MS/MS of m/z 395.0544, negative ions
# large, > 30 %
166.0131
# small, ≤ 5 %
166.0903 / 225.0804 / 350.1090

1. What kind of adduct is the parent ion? [M-H]-
2. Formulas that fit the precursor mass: C17H17FN2O4S2 (+0.8 ppm), C16H16N2O8S (-2.7 ppm), C10H9ClF4N10O (+7.9 ppm), C10H18F2N2O10S (-8.4 ppm); 229 CHNOPSFCl formulas within 10 ppm
3. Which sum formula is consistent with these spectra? C17H17FN2O4S2
4. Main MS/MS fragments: 166.0131 C8H5FNS-
5. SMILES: COc1cc(S(=O)(=O)NCCc2nc3cc(F)ccc3s2)ccc1OC
6. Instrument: Bruker timsTOF Pro 2
7. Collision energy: 20 eV
8. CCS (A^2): 191.1
